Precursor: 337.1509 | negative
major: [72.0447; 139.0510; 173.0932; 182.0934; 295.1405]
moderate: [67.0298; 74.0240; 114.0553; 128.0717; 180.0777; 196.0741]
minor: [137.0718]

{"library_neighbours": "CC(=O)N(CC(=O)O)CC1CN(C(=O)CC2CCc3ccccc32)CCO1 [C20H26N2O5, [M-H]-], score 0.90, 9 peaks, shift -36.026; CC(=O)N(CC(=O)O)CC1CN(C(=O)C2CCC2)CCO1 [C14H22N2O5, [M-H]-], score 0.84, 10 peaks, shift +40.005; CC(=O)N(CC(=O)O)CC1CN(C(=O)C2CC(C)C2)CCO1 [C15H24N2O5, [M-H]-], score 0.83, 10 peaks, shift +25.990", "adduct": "[M-H]-", "formula": "C15H22N4O5", "precursor_ion": "C15H21N4O5-", "fragments": "295.1405 C13H19N4O4-; 182.0934 C8H12N3O2-; 173.0932 C7H13N2O3-; 139.0510 C6H7N2O2-; 72.0447 C3H6NO-", "neutral_losses": "C2H2O (ketene) to 295.1405", "groups": "carboxylic acid, amide, morpholine, pyrazole", "smiles": "CC(=O)N(CC(=O)O)CC1CN(C(=O)C(C)n2cccn2)CCO1", "name": "2-[N-({4-[2-(1H-pyrazol-1-yl)propanoyl]morpholin-2-yl}methyl)acetamido]acetic acid", "instrument": "Bruker timsTOF Pro 2", "collision_energy": "40 eV", "ccs": "186.8"}
